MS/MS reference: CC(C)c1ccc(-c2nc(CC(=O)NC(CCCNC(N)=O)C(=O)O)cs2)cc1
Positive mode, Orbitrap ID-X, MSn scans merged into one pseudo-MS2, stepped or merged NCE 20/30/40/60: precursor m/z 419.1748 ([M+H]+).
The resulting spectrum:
msms <- data.frame(mz = c(44.979, 70.995, 130.065, 131.073, 146.096, 174.037, 201.048, 216.084, 243.095, 244.079, 261.105, 262.089),
  I = c(32, 64, 28, 27, 24, 49, 19, 100, 67, 74, 13, 48),
  assignment = c(NA, NA, NA, NA, NA, "C10H8NS+", "C11H9N2S+", "C13H14NS+", "C14H15N2S+", "C14H14NOS+", "C14H17N2OS+", NA))
